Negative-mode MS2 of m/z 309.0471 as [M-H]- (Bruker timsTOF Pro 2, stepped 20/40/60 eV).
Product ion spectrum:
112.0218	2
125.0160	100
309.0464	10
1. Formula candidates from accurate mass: C14H15ClN2O2S (+0.3 ppm), C7H18Cl2FN4O2P (+4.9 ppm), C7H12ClFN8OS (+5.3 ppm); 80 CHNOPSFCl formulas within 10 ppm
2. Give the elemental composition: C14H15ClN2O2S
3. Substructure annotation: carboxylic acid, tertiary amine, benzene ring, thiazole, aryl chloride
4. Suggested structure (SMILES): c1ccc(C(=O)O)c(CN(C)Cc2cnc(C)s2)c1Cl
